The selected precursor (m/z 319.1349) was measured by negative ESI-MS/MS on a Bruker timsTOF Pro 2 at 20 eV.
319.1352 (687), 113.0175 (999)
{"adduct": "[M-H]-", "formula": "C14H20N6OS", "smiles": "Cc1csc(NC(=O)NCCCc2nnc3n2CCCC3)n1", "name": "3-(4-methyl-1,3-thiazol-2-yl)-1-(3-{5H,6H,7H,8H-[1,2,4]triazolo[4,3-a]pyridin-3-yl}propyl)urea"}
